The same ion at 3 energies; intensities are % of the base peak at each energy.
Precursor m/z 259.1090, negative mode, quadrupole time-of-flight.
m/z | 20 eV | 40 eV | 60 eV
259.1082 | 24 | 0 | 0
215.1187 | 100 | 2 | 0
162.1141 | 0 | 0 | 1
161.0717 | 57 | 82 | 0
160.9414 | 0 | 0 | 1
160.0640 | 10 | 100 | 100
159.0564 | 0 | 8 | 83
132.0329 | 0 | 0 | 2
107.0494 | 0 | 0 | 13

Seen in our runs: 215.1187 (C13H15N2O-) tops the low-energy scan, 160.0640 (C9H8N2O-) tops the high-energy scan.
1. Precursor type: [M-H]-
2. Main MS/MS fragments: 215.1187 C13H15N2O-, 161.0717 C9H9N2O-, 160.0640 C9H8N2O-, 159.0564 C9H7N2O-
3. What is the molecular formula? C14H16N2O3
4. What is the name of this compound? 1-(5,7-dimethyl-1,3-benzoxazol-2-yl)pyrrolidine-3-carboxylic acid
5. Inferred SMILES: Cc1cc(C)c2oc(N3CCC(C(=O)O)C3)nc2c1
